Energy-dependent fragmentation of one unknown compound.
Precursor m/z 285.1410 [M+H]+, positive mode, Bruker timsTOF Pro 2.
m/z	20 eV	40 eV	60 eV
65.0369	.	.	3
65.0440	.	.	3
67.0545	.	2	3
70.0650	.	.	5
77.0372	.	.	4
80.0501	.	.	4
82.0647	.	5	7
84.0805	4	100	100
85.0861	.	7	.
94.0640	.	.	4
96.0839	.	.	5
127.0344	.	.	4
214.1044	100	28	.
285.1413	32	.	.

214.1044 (C11H14F2NO+) dominates at low energy and 84.0805 (C5H10N+) at high energy.
1. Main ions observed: 214.1044 C11H14F2NO+, 84.0805 C5H10N+
2. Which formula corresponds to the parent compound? C14H18F2N2O2
3. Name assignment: 2-amino-1-[4-(2,4-difluorophenoxy)piperidin-1-yl]propan-1-one
4. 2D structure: CC(N)C(=O)N1CCC(Oc2ccc(F)cc2F)CC1
